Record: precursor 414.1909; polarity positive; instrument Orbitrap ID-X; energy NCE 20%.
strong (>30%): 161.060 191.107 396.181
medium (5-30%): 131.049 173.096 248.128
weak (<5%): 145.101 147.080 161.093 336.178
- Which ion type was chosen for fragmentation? [M+H]+
- Assigned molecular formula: C23H27NO6
- Suggested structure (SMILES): COc1ccccc1C1(C(=O)NCCC(O)c2ccc3c(c2)OCO3)CCOCC1
